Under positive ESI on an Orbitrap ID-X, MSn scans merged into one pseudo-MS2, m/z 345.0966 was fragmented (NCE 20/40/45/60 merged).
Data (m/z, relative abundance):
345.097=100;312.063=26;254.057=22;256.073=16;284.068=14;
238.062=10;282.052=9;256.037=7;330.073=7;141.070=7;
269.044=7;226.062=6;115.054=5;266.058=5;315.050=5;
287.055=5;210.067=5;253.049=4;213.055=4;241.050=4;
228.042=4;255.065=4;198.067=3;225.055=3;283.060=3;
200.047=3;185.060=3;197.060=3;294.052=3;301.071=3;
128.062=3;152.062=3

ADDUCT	[M+H]+
NEUTRAL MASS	344.0896
CANDIDATE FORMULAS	C18H16O7 (-0.8 ppm), C14H12F4N4O2 (-0.9 ppm), C9H18F2N6O2S2 (-2.2 ppm), C15H8N10O (+3.1 ppm), C11H13FN6O6 (+3.7 ppm); 50 CHNOPSFCl formulas within 5 ppm
FORMULA	C18H16O7
FRAGMENTS	330.073 C17H14O7+, 312.063 C17H12O6+, 284.068 C16H12O5+, 282.052 C16H10O5+, 269.044 C15H9O5+, 256.073 C15H12O4+, 254.057 C15H10O4+, 238.062 C15H10O3+
CLASS	Anthracenes
GROUPS	ketone, phenol, methoxy, benzene ring
SMILES	COc1cc2c(c(O)c1OC)C(=O)c1c(cc(C)c(O)c1OC)C2=O
NAME	Obtusin
MAIN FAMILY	Fabaceae
